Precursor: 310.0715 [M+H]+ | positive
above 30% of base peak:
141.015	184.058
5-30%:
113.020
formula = C15H13F2NO2S
fragments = 184.058 C9H8F2NO+; 141.015 C7H3F2O+; 113.020 C6H3F2+
smiles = O=C(NCCS(=O)c1ccccc1)c1cccc(F)c1F
name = N-[2-(benzenesulfinyl)ethyl]-2,3-difluorobenzamide
instrument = Bruker timsTOF Pro 2
collision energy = 40 eV
ccs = 163.3
